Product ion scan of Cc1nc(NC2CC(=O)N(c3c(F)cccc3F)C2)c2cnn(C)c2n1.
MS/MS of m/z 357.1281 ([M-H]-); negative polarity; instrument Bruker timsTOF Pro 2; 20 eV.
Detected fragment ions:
large, >30%: m/z 162.079 [C7H8N5-], 186.078 [C9H8N5-], 357.129 [C17H15F2N6O-]
medium, 5-30%: m/z 150.036 [C8H5FNO-], 191.063 [C10H8FN2O-], 337.122 [C17H14FN6O-]
Ion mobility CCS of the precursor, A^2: 188.6
